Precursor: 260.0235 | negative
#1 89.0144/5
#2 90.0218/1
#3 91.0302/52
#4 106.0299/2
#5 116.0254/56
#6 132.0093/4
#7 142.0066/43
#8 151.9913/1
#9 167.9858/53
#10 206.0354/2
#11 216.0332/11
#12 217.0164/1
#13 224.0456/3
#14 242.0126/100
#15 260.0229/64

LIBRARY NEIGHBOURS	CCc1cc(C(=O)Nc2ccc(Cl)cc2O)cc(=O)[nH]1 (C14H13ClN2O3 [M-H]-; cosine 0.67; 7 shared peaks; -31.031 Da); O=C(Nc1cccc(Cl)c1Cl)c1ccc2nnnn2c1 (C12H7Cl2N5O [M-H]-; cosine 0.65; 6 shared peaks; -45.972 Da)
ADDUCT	[M-H]-
FORMULA	C12H8ClN3O2
SMILES	N#Cc1c[nH]c(C(=O)Nc2ccc(Cl)cc2O)c1
NAME	N-(4-chloro-2-hydroxyphenyl)-4-cyano-1H-pyrrole-2-carboxamide
INSTRUMENT	Bruker timsTOF Pro 2
COLLISION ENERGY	stepped 20/40/60 eV
CCS	151.9
